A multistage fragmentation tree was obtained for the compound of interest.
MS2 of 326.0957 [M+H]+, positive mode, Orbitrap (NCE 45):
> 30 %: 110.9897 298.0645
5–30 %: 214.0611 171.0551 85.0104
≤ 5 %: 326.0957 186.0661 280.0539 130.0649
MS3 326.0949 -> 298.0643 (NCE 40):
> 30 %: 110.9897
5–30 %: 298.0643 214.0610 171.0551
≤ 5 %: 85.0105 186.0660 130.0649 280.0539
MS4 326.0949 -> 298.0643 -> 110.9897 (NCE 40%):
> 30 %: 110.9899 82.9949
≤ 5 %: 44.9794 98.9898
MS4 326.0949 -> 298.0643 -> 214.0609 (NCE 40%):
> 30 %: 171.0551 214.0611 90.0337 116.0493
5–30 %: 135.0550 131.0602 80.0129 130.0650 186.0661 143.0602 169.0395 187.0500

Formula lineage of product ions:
C17H16N3O2S+ -(C2H4)-> C15H12N3O2S+ -(C10H9N3O)-> C5H3OS+
C17H16N3O2S+ -(C2H4)-> C15H12N3O2S+ -(C4H4S)-> C11H8N3O2+
{"formula": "C17H15N3O2S", "smiles": "CCOc1ccc(-c2cccc(NC(=O)c3cccs3)c2)nn1"}
